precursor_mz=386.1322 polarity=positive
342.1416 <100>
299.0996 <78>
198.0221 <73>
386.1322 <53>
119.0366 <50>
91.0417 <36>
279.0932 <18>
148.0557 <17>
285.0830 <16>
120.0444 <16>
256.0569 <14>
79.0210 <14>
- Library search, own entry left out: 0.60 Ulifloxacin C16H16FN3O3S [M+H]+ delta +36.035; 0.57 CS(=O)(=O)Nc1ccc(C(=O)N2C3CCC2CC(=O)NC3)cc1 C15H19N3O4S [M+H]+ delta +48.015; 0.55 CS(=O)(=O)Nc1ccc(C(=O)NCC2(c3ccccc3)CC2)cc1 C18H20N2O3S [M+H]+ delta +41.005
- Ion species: [M+H]+
- Neutral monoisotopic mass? 385.1238
- Which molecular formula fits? C20H17F2N3O3
- NEUTRAL_LOSSES: CO2 (carbon dioxide) to 342.1416
- Which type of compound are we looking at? Organoheterocyclic compounds > Quinolines and derivatives > Phenylquinolines
- What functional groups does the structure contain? carboxylic acid; secondary amine; aniline nitrogen; benzene ring; pyridine; piperazine; aryl fluoride
- Compound: Sarafloxacin
- Proposed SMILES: O=C(O)c1cn(-c2ccc(F)cc2)c2cc(N3CCNCC3)c(F)cc2c1=O
- Instrument: Orbitrap ID-X, MSn scans merged into one pseudo-MS2
- Collision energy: stepped or merged NCE 20/30/40/60
